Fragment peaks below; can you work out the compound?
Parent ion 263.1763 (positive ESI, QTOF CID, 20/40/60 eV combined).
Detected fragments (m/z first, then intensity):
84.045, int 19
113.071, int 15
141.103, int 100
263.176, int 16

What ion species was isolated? [M+H]+. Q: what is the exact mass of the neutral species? 262.1681. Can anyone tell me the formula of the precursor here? C15H23N2O2+. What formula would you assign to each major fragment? 141.103 C7H13N2O+, 113.071 C5H9N2O+, 84.045 C4H6NO+. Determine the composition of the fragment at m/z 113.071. C5H9N2O+. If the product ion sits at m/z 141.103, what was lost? C8H10O. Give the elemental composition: C15H22N2O2. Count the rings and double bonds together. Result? 6. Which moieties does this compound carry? urea; benzene ring. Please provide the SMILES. O(CC(C)NC(=O)N1CCC1)c1c(C)cccc1C.
